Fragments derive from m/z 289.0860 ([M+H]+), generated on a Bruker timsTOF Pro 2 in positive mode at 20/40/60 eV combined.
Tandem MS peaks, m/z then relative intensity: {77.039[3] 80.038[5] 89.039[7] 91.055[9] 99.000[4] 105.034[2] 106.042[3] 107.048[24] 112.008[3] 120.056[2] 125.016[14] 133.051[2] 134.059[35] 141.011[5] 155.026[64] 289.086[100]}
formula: C14H13ClN4O
smiles: COc1cc(Cl)cc(CNc2cnc3[nH]ncc3c2)c1
